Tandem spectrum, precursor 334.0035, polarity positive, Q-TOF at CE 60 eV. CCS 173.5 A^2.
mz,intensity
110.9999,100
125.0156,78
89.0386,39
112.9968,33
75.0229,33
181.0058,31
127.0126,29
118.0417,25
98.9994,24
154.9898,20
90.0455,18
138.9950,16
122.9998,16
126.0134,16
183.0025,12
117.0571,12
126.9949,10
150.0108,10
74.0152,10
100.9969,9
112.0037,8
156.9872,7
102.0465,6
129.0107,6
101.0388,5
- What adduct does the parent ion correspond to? [M+H]+
- Exact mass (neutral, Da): 332.9959
- Annotated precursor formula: C16H10Cl2NO3+
- Peak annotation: 125.0156 C7H6Cl+, 110.9999 C6H4Cl+, 75.0229 C6H3+
- Assign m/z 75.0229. C6H3+
- Loss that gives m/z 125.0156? C9H4ClNO3
- Marker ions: 125.0156 = chlorobenzyl
- Proposed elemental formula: C16H9Cl2NO3
- DBE: 12
- What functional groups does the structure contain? amide; benzene ring; aryl chloride
- Candidate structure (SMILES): O=C(Nc1ccccc1Cl)c1cc(=O)c2cc(Cl)ccc2o1
